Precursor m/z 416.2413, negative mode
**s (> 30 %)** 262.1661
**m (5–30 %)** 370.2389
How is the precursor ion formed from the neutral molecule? [M+HCOO]-. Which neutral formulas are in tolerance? C19H29N7O (-0.7 ppm), C11H33N9O3S (+1.1 ppm), C18H36ClF2NO2 (+7.6 ppm); 28 CHNOPSFCl formulas within 10 ppm. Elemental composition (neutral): C19H29N7O. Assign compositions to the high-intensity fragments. 370.2389 C19H28N7O-; 262.1661 C13H20N5O-. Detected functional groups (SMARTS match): alcohol; tertiary amine; pyrrolidine; imidazole; pyrimidine. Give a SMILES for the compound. CN(C)CC1CC(O)CN1c1cc(NC2CC(Cn3ccnc3)C2)ncn1. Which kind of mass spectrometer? Bruker timsTOF Pro 2. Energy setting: 40 eV. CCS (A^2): 209.2.
